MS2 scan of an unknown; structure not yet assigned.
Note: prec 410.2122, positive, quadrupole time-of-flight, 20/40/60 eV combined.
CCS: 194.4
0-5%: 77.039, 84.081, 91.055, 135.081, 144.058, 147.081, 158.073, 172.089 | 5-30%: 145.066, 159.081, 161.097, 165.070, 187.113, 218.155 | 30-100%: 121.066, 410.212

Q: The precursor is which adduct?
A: [M+H]+
Q: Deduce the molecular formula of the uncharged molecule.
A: C20H31N3O4S
Q: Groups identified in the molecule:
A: amide; methoxy; tertiary amine; sulfonamide; benzene ring; piperazine
Q: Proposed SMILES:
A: COc1ccc(C2CCCCCN2CC(=O)N2CCN(S(C)(=O)=O)CC2)cc1
